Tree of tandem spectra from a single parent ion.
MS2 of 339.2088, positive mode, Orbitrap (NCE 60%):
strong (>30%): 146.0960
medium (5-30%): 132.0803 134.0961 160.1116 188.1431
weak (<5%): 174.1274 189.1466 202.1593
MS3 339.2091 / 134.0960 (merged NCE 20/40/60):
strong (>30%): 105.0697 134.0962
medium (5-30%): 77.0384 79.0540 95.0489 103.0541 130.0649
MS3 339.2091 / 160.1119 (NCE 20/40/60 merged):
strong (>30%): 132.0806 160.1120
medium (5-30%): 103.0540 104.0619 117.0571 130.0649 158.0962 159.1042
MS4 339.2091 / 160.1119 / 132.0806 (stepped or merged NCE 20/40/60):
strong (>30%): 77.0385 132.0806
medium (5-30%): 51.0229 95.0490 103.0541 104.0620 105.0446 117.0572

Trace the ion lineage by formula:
C18H31N2O2S+, minus C9H19NO2S gives C9H12N+
C18H31N2O2S+, minus C7H17NO2S gives C11H14N+, minus C2H4 gives C9H10N+
Q: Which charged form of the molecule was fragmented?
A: [M+H]+
Q: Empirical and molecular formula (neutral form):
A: C18H30N2O2S
Q: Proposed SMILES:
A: CCCN1CCCc2cc(CCNS(=O)(=O)CC(C)C)ccc21
